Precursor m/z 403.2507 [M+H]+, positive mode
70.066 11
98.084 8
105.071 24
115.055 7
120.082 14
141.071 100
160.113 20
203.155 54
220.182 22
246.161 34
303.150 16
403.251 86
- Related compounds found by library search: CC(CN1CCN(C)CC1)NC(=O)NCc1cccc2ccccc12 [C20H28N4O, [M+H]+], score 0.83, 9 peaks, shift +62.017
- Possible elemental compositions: C24H35ClN2O (-0.9 ppm), C25H30N4O (+3.6 ppm), C17H29F3N8 (-8.2 ppm), C18H35N4O4P (+9.5 ppm); 58 CHNOPSFCl formulas within 10 ppm
- What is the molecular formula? C25H30N4O
- Notes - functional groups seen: tertiary amine; urea; benzene ring; piperazine
- Inferred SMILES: CN1CCN(CC(NC(=O)NCc2ccc3ccccc3c2)c2ccccc2)CC1
- Which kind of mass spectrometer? Bruker timsTOF Pro 2
- CE: 20/40/60 eV combined
- Collision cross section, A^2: 199.5
